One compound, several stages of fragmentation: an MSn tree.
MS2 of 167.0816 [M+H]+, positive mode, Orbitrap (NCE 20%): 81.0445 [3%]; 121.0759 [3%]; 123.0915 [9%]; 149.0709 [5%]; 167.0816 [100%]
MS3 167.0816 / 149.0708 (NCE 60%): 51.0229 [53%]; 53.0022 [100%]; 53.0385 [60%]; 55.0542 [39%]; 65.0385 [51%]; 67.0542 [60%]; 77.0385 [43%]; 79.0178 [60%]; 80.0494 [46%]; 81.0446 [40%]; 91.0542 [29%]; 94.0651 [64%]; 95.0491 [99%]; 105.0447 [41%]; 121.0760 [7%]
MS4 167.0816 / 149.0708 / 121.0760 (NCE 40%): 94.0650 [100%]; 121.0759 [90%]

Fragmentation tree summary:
C8H11N2O2+, minus H2O gives C8H9N2O+, minus CO gives C7H9N2+
FORMULA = C8H10N2O2
SMILES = O=C(O)c1cnn2c1CCCC2
